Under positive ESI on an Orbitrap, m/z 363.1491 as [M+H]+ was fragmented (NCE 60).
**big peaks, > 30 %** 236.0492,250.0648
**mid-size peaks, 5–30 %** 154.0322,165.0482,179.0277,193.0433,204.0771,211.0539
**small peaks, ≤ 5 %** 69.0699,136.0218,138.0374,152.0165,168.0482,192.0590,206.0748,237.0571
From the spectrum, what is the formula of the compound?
C17H22N4O3S
Deduced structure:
Cc1cnc2c(c1SCC(=O)NC1CCCC1)c(=O)n(C)c(=O)n2C
